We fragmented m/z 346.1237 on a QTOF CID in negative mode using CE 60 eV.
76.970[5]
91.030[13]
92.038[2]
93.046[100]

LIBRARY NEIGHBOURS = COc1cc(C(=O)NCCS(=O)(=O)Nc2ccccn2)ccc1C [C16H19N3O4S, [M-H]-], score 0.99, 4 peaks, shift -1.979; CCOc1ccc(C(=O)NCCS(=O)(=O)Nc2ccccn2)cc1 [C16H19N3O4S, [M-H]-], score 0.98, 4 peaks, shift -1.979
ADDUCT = [M-H]-
FORMULA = C17H21N3O3S
FRAGMENTS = 93.046 C5H5N2-; 91.030 C5H3N2-; 76.970 CHO2S-
SMILES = CC(C)c1ccc(C(=O)NCCS(=O)(=O)Nc2ccccn2)cc1
NAME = 4-(propan-2-yl)-N-{2-[(pyridin-2-yl)sulfamoyl]ethyl}benzamide
